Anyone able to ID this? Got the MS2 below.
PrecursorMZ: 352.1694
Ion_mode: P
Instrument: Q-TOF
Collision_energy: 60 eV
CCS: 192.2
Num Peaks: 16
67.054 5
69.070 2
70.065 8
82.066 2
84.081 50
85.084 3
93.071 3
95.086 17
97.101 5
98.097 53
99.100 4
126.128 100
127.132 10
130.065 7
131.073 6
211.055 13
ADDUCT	[M+H]+
FORMULA	C17H25N3O3S
SMILES	CCC1CCCCN1CC(=O)N1CCc2cc(S(N)(=O)=O)ccc21
NAME	1-[2-(2-ethylpiperidin-1-yl)acetyl]-2,3-dihydro-1H-indole-5-sulfonamide
